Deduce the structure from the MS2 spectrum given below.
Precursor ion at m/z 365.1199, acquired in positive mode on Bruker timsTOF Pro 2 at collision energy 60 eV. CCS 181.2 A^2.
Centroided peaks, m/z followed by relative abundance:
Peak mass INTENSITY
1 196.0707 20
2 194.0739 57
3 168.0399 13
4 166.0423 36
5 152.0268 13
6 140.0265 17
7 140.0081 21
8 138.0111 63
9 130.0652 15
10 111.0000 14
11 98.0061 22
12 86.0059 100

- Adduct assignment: [M+H]+
- What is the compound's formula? C17H21ClN4OS
- Output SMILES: CN(Cc1nccs1)C(=O)NC1CCCN(c2ccccc2Cl)C1
